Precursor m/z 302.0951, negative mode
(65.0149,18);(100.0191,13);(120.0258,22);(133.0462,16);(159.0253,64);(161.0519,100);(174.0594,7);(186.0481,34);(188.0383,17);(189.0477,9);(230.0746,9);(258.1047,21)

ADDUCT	[M-H]-
FORMULA	C15H14FN3O3
FRAGMENTS	258.1047 C14H13FN3O-; 230.0746 C12H9FN3O-; 186.0481 C10H5FN3-; 161.0519 C9H6FN2-; 65.0149 C3HN2-
RDBE	10
SMILES	O=C(O)C1CCCN1C(=O)c1cc(-c2ccc(F)cc2)[nH]n1
INSTRUMENT	Bruker timsTOF Pro 2
COLLISION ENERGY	60 eV
CCS	170.2
